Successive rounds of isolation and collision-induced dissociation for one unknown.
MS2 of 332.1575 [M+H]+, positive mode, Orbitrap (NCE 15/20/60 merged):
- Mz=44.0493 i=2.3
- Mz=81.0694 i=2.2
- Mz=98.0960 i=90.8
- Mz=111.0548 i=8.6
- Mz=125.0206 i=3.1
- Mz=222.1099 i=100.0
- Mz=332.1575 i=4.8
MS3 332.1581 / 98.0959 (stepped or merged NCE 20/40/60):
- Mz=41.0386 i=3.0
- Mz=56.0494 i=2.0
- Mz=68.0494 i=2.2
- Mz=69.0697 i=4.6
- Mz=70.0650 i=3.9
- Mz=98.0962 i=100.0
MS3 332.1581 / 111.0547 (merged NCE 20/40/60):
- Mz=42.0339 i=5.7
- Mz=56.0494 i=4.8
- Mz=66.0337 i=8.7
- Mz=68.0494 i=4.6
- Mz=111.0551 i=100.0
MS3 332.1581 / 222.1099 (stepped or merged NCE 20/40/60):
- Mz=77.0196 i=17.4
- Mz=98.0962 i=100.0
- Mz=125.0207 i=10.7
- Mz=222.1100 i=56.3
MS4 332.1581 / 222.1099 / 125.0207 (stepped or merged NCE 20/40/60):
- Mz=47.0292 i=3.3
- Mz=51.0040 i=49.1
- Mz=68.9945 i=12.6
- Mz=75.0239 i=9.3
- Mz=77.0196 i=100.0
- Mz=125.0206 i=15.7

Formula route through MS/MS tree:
C15H21F3N3O2+, minus C9H9F3N2O2 gives C6H12N+
C15H21F3N3O2+, minus C10H14F3NO gives C5H7N2O+
C15H21F3N3O2+, minus C5H6N2O gives C10H15F3NO+, minus C6H11N gives C4H4F3O+
- MolecularFormula: C15H20F3N3O2
- Can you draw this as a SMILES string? n1nc(OCC2CCN(C(=O)CCC(F)(F)F)CC2)ccc1C
